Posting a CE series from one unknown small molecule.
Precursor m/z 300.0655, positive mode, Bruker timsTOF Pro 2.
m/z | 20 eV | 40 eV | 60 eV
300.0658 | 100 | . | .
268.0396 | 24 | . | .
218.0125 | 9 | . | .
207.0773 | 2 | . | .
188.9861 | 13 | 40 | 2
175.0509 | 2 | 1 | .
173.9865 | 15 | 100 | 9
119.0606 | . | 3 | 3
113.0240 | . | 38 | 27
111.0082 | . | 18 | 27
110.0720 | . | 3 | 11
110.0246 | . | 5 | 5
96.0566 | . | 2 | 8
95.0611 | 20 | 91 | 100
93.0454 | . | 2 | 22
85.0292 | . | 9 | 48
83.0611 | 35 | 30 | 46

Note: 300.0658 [C11H14N3O5S+] is the top peak at low CE, replaced by 95.0611 [C5H7N2+] once the energy is high.
Question: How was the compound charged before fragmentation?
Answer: [M+H]+
Question: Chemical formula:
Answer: C11H13N3O5S
Question: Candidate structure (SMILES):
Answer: S(=O)(=O)(NCc1c[nH]nc1C)c1ccc(C(=O)OC)o1
Question: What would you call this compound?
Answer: methyl 5-{[(3-methyl-1H-pyrazol-4-yl)methyl]sulfamoyl}furan-2-carboxylate
